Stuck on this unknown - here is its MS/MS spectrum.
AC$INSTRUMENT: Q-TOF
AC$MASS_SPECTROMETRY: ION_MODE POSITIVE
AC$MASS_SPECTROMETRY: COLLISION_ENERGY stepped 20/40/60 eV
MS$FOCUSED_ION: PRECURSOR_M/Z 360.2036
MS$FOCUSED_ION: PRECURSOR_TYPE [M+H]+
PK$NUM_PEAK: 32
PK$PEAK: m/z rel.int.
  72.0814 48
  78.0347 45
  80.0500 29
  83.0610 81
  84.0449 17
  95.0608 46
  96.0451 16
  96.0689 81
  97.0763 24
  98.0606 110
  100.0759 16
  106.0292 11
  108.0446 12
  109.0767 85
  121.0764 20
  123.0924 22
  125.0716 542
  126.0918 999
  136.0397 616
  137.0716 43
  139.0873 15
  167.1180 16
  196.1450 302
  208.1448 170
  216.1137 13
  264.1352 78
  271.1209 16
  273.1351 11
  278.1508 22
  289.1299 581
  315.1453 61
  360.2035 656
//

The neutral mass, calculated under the [M+H]+ assumption, is 360.2036 - 1.0073 = 359.1963 Da.
At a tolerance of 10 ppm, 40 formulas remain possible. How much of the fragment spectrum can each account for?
C18H25N5O3 +1.6 ppm, 100%
C16H30N3O4P -3.0 ppm, 97%
C13H26ClN9O +4.0 ppm, 100%
C12H26N9O2P +4.5 ppm, 100%
C16H24F3N5O +8.4 ppm, 100%
Parsimony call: C18H25N5O3 (+1.6 ppm, RDBE 9) beats C13H26ClN9O, which covers the fragments equally but needs more heteroatom kinds.
Explaining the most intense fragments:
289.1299 C14H17N4O3+, loss of C4H9N
208.1448 C11H18N3O+, loss of C7H8N2O2
196.1450 C10H18N3O+, loss of C8H8N2O2
136.0397 C7H6NO2+, loss of C11H20N4O
126.0918 C7H12NO+, loss of C11H14N4O2
125.0716 C6H9N2O+, loss of C12H17N3O2
98.0606 C5H8NO+, loss of C13H18N4O2
Structural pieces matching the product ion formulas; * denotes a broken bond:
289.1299 *OC(CNC(=O)c1cccnc1OC)C(*)c1cncn1C
208.1448 *CC1OCCN(CC)C1c1cncn1C
196.1450 *C1OCCN(CC)C1c1cncn1C
136.0397 *C(=O)c1cccnc1OC
Compound: Cn1cncc1C1C(CNC(=O)c2cccnc2OC)OCCN1CC; Formula: C18H25N5O3
